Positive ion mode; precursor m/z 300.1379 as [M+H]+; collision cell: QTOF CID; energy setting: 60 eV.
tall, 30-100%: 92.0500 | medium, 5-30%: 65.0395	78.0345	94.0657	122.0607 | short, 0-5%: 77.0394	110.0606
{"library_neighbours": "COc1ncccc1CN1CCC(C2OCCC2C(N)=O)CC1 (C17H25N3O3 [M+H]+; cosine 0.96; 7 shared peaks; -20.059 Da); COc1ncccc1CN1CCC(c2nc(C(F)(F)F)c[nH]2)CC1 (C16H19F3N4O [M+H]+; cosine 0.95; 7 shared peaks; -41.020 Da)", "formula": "C13H21N3O3S", "rdbe": "5", "smiles": "CCNS(=O)(=O)C1CCN(Cc2cccnc2OC)C1"}
